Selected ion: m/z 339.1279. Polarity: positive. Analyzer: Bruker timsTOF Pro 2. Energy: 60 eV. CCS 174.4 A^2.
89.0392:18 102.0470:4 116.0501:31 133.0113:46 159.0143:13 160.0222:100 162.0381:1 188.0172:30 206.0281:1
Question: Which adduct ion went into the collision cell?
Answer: [M+H]+
Question: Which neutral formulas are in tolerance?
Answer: C19H24Cl2O (+0.6 ppm), C18H18N4OS (+1.5 ppm), C8H22ClF2N6O2P (+2.3 ppm), C10H17ClF2N8O (+7.2 ppm), C18H15FN4O2 (+8.0 ppm); 72 CHNOPSFCl formulas within 10 ppm
Question: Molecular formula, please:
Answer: C18H18N4OS
Question: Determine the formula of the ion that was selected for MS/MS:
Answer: C18H19N4OS+
Question: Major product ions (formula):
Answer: 188.0172 C10H6NOS+, 160.0222 C9H6NS+, 116.0501 C8H6N+
Question: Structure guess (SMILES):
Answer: O=C(c1nc(-c2ccccc2)cs1)N1CCC(n2cccn2)CC1
